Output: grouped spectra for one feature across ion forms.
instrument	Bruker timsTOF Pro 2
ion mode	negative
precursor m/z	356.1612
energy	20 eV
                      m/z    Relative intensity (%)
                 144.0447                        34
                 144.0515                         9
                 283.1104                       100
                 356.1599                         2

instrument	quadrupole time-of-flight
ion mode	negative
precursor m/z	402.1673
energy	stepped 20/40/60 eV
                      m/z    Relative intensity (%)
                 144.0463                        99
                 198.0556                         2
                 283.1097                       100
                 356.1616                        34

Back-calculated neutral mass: 357.1685 from 356.1612 as [M-H]-; 357.1691 from 402.1673 as [M+HCOO]-.
Neutral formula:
C19H23N3O4
What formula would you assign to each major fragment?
from the [M-H]- precursor, 283.1104 C16H15N2O3-, 144.0447 C9H6NO-
Can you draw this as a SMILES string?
c12ccccc1ccn(CC(=O)N1CCCC(O)(CC(=O)NC)C1)c2=O
